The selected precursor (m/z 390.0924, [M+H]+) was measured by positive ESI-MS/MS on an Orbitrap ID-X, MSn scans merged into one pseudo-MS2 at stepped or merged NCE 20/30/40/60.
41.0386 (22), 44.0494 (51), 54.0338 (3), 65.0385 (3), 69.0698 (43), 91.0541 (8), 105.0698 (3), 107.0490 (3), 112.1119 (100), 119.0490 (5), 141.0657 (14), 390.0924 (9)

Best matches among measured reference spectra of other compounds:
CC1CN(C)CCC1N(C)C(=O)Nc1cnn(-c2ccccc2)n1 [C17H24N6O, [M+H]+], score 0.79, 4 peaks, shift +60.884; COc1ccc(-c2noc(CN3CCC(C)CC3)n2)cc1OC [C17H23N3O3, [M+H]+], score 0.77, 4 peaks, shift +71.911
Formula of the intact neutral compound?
C16H24INO2
Main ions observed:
112.1119 C7H14N+, 69.0698 C5H9+, 44.0494 C2H6N+
SMILES:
Cc1ccc(OCCOCCNC2CCCC2)c(I)c1
